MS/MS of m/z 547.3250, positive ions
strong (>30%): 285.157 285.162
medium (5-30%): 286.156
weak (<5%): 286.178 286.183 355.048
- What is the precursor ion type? [2M+Na]+
- Based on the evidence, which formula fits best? C15H22N2O2
- What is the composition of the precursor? C30H44N4NaO4+
- Assign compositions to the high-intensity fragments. 285.157 C15H22N2NaO2+
- Which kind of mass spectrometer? Bruker timsTOF Pro 2
- Which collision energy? 20 eV
- CCS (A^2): 236.6
